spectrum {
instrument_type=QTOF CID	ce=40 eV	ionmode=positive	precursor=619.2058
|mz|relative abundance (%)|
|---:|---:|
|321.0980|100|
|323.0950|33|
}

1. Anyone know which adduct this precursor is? [2M+Na]+
2. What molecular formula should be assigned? C14H19ClN2O3
